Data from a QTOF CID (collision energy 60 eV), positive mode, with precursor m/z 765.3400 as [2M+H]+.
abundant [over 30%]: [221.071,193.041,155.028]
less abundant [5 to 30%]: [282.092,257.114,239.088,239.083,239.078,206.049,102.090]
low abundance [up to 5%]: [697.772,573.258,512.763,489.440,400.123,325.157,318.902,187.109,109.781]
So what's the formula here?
C19H27ClN2O4
2D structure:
COc1ccc(Cl)cc1C1(CNC(=O)NC2CC(OC)C2)CCOCC1
